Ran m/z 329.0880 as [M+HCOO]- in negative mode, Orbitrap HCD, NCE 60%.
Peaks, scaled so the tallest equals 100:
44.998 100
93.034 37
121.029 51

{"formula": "C13H16O7", "smiles": "O=Cc1ccccc1OC1OC(CO)C(O)C(O)C1O", "name": "Helicin", "reported_from": "Crepis foetida"}
